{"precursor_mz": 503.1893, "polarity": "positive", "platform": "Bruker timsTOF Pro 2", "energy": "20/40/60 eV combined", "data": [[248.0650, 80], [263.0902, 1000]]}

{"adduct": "[2M+Na]+", "neutral_mass": "240.1011", "formula": "C13H12N4O"}
